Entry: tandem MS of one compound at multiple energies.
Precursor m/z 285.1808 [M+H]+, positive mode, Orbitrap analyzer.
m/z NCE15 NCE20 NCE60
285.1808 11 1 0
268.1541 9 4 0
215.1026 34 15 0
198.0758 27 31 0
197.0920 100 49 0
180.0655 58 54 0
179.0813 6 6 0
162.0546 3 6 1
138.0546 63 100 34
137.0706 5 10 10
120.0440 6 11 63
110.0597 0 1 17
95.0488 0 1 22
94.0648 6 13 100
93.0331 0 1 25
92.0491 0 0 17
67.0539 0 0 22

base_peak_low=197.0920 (C9H13N2O3+); base_peak_high=94.0648 (C6H8N+)
Formula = C14H24N2O4
Smiles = N(C(C)=O)C1C(N)CC(C(=O)O)=CC1OC(CC)CC
Name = Oseltamivir acid
